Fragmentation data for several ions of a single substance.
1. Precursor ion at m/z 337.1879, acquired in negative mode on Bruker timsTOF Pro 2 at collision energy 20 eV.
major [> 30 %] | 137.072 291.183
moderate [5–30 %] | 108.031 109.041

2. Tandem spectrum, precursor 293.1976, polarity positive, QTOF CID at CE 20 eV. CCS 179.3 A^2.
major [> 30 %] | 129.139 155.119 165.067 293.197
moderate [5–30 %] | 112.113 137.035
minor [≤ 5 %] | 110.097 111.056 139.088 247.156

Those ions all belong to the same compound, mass 292.1897 from 337.1879 as [M+HCOO]-; 292.1903 from 293.1976 as [M+H]+.
1. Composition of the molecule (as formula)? C15H24N4O2
2. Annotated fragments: from the [M+HCOO]- precursor, 291.183 C15H23N4O2-, 137.072 C7H9N2O-, 109.041 C5H5N2O-
3. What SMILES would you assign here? CCOc1ncccc1NC(=O)NCC1CCCN(C)C1
